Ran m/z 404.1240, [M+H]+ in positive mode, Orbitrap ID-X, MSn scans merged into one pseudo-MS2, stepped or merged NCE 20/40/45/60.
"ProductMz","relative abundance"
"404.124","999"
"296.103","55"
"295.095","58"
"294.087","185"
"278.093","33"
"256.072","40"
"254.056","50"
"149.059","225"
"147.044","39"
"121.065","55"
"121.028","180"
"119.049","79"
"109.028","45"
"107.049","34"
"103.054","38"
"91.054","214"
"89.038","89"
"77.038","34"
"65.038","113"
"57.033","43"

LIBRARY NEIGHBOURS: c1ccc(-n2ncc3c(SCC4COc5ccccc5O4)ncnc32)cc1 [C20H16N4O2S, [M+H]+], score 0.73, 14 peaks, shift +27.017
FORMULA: C22H17N3O5
PRECURSOR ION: C22H18N3O5+
FRAGMENTS: 294.087 C16H12N3O3+, 149.059 C9H9O2+, 121.028 C7H5O2+, 91.054 C7H7+, 65.038 C5H5+
GROUPS: amide; benzene ring; pyrazole
SMILES: O=C(Nc1cnn(CC2COc3ccccc3O2)c1)c1cc(=O)c2ccccc2o1
